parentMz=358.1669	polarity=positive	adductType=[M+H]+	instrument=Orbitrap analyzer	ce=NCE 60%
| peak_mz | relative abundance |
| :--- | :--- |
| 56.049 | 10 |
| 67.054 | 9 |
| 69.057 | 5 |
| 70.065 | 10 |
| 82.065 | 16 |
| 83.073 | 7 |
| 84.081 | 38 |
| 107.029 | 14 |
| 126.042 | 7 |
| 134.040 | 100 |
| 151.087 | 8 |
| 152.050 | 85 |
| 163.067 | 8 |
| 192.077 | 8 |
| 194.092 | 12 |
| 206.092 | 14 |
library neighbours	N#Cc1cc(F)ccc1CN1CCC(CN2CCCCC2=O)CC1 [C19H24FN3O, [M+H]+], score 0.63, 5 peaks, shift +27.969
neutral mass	357.1601
formula	C18H20FN5O2
smiles	Cn1c(=O)cc(N2CCCC(N)C2)n(Cc2cc(F)ccc2C#N)c1=O
name	Trelagliptin
